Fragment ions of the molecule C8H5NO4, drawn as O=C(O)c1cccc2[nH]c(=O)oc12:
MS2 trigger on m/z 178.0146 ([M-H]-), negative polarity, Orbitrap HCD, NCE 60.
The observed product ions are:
41.9981 100 CNO-
134.0243 18 C7H4NO2-
78.0345 7
91.0185 5
